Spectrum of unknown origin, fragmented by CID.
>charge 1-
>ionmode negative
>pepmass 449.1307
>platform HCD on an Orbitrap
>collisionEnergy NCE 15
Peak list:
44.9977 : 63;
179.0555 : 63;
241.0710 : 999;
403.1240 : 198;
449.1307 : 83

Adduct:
[M+HCOO]-
Monoisotopic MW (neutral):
404.1319
Suggest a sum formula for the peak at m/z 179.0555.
C6H11O6-
Which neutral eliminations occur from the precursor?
CH2O2 (formic acid from the adduct) to 403.1240
What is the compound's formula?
C17H24O11
Total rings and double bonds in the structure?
6
Give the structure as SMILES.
C1(OC2OC(CO)C(O)C(O)C2O)OC=C(C(=O)OC)C2C(O)C=C(CO)C12
